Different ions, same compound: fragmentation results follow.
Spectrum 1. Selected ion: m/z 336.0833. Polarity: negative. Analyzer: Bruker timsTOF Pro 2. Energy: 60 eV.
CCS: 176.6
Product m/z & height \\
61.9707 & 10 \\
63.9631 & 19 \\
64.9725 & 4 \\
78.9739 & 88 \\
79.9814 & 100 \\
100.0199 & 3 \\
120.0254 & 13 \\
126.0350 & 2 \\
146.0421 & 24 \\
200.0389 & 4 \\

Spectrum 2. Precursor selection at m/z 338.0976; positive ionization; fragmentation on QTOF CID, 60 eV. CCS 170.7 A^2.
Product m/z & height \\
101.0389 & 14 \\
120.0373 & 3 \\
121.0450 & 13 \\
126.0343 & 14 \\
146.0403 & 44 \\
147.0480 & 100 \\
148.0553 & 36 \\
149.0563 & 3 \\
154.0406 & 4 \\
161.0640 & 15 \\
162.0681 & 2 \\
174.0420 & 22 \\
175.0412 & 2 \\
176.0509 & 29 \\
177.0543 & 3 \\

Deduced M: 337.0906 from 336.0833 as [M-H]-, 337.0903 from 338.0976 as [M+H]+.
{"formula": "C15H16FN3O3S", "fragments": "from the [M-H]- precursor, 146.0421 C9H5FN-; 79.9814 H2NO2S-; 78.9739 HNO2S-; 63.9631 O2S-; 61.9707 NOS-", "smiles": "NS(=O)(=O)CC1CCN(C(=O)c2ccc(F)c3ccncc23)C1"}
